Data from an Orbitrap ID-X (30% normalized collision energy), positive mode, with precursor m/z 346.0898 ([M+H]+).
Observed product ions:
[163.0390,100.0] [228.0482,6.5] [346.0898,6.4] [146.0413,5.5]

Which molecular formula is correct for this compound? C15H14F3NO5
Proposed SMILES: O=C(c1ccc2c(c1)OCCO2)N1CCC(C(=O)O)(C(F)(F)F)C1
Identity: 1-(2,3-dihydro-1,4-benzodioxine-6-carbonyl)-3-(trifluoromethyl)pyrrolidine-3-carboxylic acid
